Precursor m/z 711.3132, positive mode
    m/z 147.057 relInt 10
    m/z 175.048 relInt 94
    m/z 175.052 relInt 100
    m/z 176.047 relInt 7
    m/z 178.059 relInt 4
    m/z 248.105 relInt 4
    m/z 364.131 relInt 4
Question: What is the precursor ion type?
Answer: [2M+H]+
Question: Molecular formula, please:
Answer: C19H21N3O4
Question: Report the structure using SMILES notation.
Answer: Cc1cccc(OCC(O)CNC(=O)c2ccc3c(c2)[nH]c(=O)n3C)c1
Question: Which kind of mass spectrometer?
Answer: Bruker timsTOF Pro 2
Question: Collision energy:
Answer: 60 eV
Question: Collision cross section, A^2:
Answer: 255.2
